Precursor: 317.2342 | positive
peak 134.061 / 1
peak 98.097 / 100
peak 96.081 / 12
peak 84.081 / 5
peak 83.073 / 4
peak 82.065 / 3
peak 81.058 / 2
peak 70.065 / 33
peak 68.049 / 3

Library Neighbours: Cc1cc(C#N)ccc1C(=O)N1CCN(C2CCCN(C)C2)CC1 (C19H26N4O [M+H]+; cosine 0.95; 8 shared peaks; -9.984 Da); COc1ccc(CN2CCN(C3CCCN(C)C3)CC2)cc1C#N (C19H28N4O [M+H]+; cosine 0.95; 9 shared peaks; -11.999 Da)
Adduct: [M+H]+
Candidate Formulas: C18H28N4O (+1.9 ppm), C16H33N2O2P (-3.3 ppm), C13H28F4N4 (+6.1 ppm); 10 CHNOPSFCl formulas within 10 ppm
Formula: C18H28N4O
Precursor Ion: C18H29N4O+
Fragments: 98.097 C6H12N+; 96.081 C6H10N+; 84.081 C5H10N+; 83.073 C5H9N+; 70.065 C4H8N+
Smiles: CN1CCCC(N2CCN(Cc3cccc(C(N)=O)c3)CC2)C1
Instrument: Bruker timsTOF Pro 2
Collision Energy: 60 eV
Ccs: 171.6
